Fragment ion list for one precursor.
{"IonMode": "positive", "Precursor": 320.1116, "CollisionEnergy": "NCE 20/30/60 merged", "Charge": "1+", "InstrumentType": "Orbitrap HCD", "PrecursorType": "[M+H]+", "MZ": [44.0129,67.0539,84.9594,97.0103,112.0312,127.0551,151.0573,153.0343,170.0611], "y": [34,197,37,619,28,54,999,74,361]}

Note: [M+H]+ assumed; M = 320.1116 - 1.0073 = 319.1043 Da.
Mass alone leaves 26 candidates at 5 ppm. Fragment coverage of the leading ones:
C17H18FNO2S +0.3 ppm, 98%
C7H16F3N7O2S +1.6 ppm, 98%
C14H19F2NO3S -3.3 ppm, 97%
Although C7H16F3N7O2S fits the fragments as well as C17H18FNO2S does, the formula is C17H18FNO2S (+0.3 ppm, RDBE 9).
Taking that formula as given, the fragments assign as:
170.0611 C8H9FNO2+, loss of C9H10S
153.0343 C8H6FO2+, loss of C9H13NS
151.0573 C9H11S+, loss of C8H8FNO2
127.0551 C7H8FO+, loss of C10H11NOS
97.0103 C5H5S+, loss of C12H14FNO2
67.0539 C5H7+, loss of C12H12FNO2S
44.0129 CH2NO+, loss of C16H17FOS
These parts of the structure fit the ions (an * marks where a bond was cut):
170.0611 *NC(=O)c1ccc(OC)c(F)c1
153.0343 *C(=O)c1ccc(OC)c(F)c1
151.0573 *C1(c2cccs2)CCCC1
127.0551 *c1ccc(OC)c(F)c1
Assigned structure COc1ccc(C(=O)NC2(c3cccs3)CCCC2)cc1F; molecular formula C17H18FNO2S.
